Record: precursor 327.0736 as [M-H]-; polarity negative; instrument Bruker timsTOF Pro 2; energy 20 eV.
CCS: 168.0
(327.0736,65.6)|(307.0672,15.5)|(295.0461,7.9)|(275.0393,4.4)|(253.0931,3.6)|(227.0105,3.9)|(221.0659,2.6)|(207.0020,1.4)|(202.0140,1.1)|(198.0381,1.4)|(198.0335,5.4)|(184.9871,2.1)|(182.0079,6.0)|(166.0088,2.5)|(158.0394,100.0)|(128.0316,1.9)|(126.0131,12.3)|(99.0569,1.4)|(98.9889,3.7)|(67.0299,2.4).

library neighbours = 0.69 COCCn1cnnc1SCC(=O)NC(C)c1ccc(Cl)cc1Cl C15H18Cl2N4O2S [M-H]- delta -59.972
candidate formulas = C13H14F2N4O2S (+1.0 ppm), C12H16ClF3N2O3 (+2.2 ppm), C18H17ClN2S (+2.4 ppm), C13H11F3N4O3 (+7.8 ppm); 83 CHNOPSFCl formulas within 10 ppm
formula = C13H14F2N4O2S
fragments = 307.0672 C13H12FN4O2S-; 158.0394 C5H8N3OS-; 126.0131 C4H4N3S-
neutral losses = FH (hydrogen fluoride) to 307.0672
groups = amide; methoxy; thioether; benzene ring; aryl fluoride
smiles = COCCn1cnnc1SCC(=O)Nc1cc(F)ccc1F
